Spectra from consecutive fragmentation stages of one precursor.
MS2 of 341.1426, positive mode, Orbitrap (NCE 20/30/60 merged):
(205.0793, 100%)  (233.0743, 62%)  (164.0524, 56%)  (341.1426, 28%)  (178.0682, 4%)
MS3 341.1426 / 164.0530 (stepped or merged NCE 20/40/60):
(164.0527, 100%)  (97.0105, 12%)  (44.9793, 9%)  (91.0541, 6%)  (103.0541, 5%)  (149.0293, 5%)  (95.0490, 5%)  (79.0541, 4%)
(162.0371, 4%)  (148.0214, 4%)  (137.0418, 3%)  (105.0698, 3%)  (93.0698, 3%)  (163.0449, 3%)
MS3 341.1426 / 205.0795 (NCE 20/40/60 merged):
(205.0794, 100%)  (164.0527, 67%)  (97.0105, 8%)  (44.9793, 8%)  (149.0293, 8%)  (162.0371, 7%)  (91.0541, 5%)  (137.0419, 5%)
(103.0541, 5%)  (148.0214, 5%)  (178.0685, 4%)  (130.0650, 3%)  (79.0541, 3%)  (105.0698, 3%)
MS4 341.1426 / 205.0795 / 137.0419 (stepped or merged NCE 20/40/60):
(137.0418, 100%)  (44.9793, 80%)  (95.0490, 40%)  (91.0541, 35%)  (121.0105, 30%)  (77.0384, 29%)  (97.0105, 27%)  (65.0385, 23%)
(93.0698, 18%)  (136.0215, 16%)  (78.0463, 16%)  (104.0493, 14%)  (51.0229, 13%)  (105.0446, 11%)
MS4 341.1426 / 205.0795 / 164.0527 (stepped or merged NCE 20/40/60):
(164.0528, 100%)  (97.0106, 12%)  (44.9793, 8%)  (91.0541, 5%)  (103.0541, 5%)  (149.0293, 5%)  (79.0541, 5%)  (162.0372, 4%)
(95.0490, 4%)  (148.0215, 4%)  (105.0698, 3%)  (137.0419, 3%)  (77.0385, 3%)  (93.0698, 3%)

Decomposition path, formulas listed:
C18H21N4OS+, minus C9H11N3O gives C9H10NS+
C18H21N4OS+, minus C7H8N2O gives C11H13N2S+, minus C2H3N gives C9H10NS+
Identify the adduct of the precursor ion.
[M+H]+
What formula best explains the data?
C18H20N4OS
Structure, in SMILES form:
Cc1ccc(C)c2sc(N(C)CC(=O)NCc3cccnc3)nc12
